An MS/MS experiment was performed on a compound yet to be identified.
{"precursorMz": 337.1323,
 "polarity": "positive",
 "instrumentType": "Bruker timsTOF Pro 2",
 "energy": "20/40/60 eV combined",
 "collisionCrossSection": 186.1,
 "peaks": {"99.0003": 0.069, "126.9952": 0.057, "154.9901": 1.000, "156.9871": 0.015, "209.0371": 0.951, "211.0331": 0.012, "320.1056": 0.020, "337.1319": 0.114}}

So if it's [M+H]+, the molecule itself is 337.1323 - 1.0073 = 336.1250 Da.
formula_candidates=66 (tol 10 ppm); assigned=C17H21ClN2O3; error=+2.8 ppm; rdbe=8
My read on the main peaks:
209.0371 C11H10ClO2+, loss of C6H12N2O
154.9901 C7H4ClO2+, loss of C10H18N2O
126.9952 C6H4ClO+, loss of C11H18N2O2
99.0003 C5H4Cl+, loss of C12H18N2O3
Substructure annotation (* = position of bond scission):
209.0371 *C(=O)c1ccc(OC2CCC2)cc1Cl
154.9901 *Oc1ccc(C(*)=O)c(Cl)c1
126.9952 *Oc1ccc(*)c(Cl)c1
The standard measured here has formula C17H21ClN2O3 and structure CC1NC(=O)CCC1NC(=O)c1ccc(OC2CCC2)cc1Cl.
